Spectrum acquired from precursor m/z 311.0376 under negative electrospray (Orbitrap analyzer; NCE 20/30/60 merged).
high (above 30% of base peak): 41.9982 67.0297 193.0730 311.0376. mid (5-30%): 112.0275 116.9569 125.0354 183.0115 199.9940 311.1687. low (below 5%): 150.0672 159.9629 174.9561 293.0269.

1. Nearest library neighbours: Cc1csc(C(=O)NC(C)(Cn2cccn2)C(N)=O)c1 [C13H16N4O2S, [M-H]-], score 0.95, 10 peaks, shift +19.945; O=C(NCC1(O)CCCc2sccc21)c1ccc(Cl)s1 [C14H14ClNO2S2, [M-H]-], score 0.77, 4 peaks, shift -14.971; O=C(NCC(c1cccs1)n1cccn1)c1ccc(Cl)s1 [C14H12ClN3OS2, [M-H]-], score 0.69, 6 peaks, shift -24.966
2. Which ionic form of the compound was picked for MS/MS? [M-H]-
3. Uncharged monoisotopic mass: 312.0448
4. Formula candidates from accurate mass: C12H13ClN4O2S (+0.3 ppm), C18H13FS2 (+1.9 ppm), C11H17ClO6S (+4.6 ppm); 41 CHNOPSFCl formulas within 5 ppm
5. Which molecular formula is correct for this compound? C12H13ClN4O2S
6. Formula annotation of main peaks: 199.9940 C8H7ClNOS-, 193.0730 C8H9N4O2-, 125.0354 C5H5N2O2-, 116.9569 C4H2ClS-, 67.0297 C3H3N2-, 41.9982 CNO-
7. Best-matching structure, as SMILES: CC(Cn1cccn1)(NC(=O)c1cscc1Cl)C(N)=O
